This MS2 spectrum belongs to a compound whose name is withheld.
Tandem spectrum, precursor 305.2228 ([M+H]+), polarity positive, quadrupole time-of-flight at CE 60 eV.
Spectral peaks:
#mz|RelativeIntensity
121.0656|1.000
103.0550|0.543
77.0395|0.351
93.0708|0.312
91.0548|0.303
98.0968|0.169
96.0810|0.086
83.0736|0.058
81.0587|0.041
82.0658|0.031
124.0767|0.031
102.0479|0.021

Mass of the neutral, [M+H]+ basis: 305.2228 - 1.0073 = 304.2155 Da
Within 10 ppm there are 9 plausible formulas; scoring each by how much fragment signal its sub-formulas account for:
C11H28N8S -0.8 ppm, 24%
C18H28N2O2 +1.5 ppm, 100%
C13H29ClN6 +4.3 ppm, 47%
C11H25FN8O +6.5 ppm, 25%
C16H27F3N2 +9.5 ppm, 24%
Evidence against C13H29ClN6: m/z 124.0767 is matched only by C7H10NO+ from C18H28N2O2.
The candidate C18H28N2O2 wins on explained fragment intensity; error +1.5 ppm, RDBE 6.
Can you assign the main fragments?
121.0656 C8H9O+, loss of C10H20N2O
103.0550 C8H7+, loss of C10H22N2O2
93.0708 C7H9+, loss of C11H20N2O2
91.0548 C7H7+, loss of C11H22N2O2; benzyl/tropylium
77.0395 C6H5+, loss of C12H24N2O2; phenyl
Fragment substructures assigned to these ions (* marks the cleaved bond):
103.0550 *CCc1ccc(*)cc1
93.0708 *Cc1ccc(*)cc1
91.0548 *Cc1ccc(*)cc1
77.0395 *c1ccc(*)cc1
Answer: C18H28N2O2, CC(C)Oc1ccc(CCNC(=O)C2CCN(C)C2C)cc1
